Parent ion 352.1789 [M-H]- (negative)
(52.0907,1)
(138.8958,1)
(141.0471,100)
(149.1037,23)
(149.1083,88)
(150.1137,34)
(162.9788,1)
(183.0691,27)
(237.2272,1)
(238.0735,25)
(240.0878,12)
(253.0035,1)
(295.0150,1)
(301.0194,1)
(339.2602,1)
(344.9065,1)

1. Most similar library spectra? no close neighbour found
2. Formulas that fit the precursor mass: C19H23N5O2 (+2.8 ppm), C14H29FN3O4P (-5.1 ppm), C13H28ClN5O4 (+9.0 ppm), C13H28FN5O3S (-9.9 ppm); 34 CHNOPSFCl formulas within 10 ppm
3. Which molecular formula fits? C19H23N5O2
4. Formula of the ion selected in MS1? C19H22N5O2-
5. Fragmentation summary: 240.0878 C12H10N5O-; 238.0735 C12H8N5O-; 183.0691 C10H7N4-
6. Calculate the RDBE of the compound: 11
7. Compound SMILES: O=c1[nH]c(NCC(O)C2CCCCC2)nc2c1cnn2-c1ccccc1
8. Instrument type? Bruker timsTOF Pro 2
9. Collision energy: 60 eV
10. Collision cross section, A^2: 197.5
